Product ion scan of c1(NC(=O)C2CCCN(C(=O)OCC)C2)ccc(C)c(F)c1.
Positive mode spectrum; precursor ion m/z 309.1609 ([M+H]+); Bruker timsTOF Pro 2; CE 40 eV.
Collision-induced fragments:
m=84.081;h=100
m=128.071;h=59
m=112.076;h=30
m=156.102;h=26
m=124.056;h=23
m=112.113;h=19
m=152.051;h=11
m=178.067;h=7
m=138.072;h=5
m=164.051;h=5
m=94.066;h=4
m=110.061;h=4
m=82.065;h=2
m=235.125;h=2
m=160.056;h=2
